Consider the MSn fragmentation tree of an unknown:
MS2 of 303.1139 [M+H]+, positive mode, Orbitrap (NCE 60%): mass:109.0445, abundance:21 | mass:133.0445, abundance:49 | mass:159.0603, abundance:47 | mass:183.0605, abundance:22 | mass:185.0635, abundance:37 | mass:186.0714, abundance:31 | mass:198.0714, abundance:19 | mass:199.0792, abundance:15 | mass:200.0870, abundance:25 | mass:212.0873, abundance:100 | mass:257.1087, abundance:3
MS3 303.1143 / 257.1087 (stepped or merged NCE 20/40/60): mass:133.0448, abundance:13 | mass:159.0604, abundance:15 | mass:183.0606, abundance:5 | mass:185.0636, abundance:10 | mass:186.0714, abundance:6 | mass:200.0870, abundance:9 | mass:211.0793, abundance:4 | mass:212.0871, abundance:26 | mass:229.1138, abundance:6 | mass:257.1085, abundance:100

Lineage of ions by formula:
C16H16FN2O3+, minus CH2O2 gives C15H14FN2O+
1. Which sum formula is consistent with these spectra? C16H15FN2O3
2. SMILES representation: O=C(NCCCc1cccc(F)c1)c1ccnc(C(=O)O)c1
